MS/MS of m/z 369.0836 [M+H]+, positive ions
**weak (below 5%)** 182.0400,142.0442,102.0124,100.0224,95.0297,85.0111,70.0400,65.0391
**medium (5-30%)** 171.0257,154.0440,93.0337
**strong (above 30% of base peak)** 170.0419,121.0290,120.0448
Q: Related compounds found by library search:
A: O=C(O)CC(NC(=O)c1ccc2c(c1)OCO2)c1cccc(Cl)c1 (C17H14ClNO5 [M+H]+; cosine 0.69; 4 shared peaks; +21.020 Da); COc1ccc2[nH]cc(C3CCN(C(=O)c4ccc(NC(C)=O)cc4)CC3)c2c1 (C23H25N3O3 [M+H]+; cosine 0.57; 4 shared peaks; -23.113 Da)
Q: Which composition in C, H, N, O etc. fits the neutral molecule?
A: C15H14F2N4O3S
Q: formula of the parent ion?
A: C15H15F2N4O3S+
Q: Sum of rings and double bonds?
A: 10
Q: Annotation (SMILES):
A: O=C(CSc1nncn1C1CC1)NC(=O)c1ccc(OC(F)F)cc1
Q: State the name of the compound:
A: N-{2-[(4-cyclopropyl-4H-1,2,4-triazol-3-yl)sulfanyl]acetyl}-4-(difluoromethoxy)benzamide
Q: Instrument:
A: Bruker timsTOF Pro 2
Q: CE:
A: 60 eV
Q: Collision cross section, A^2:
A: 186.0
